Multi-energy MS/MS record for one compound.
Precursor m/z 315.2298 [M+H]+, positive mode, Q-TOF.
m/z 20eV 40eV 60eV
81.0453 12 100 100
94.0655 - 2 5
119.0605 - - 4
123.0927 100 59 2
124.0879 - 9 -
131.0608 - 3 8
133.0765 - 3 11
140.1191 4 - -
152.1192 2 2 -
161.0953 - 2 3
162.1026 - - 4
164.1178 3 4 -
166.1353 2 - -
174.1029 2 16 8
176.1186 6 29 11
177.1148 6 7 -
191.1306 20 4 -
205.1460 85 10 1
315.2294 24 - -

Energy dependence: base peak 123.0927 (C7H11N2+) at low CE -> 81.0453 (C4H5N2+) at high CE.
- Peak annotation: 205.1460 C11H17N4+; 191.1306 C10H15N4+; 176.1186 C10H14N3+; 174.1029 C10H12N3+; 133.0765 C8H9N2+; 123.0927 C7H11N2+; 81.0453 C4H5N2+
- State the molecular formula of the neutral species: C17H26N6
- Structural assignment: CC(C)n1cncc1CN1CCCC1c1ccc(N(C)C)nn1
